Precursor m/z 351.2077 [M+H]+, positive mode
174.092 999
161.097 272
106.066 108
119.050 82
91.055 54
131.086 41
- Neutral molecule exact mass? 350.1994
- Candidate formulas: C13H28FN6O2P (+2.5 ppm), C22H26N2O2 (+2.8 ppm), C12H24F2N8O2 (+4.0 ppm); 32 CHNOPSFCl formulas within 10 ppm
- Suggest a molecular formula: C22H26N2O2
- Formula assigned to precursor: C22H27N2O2+
- In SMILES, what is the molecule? c1cc(CNCc2cccc3c2OC(C)(C)C3)ccc1N1CCCC1=O
- Instrument: Bruker timsTOF Pro 2
- CE: stepped 20/40/60 eV
- CCS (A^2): 193.4
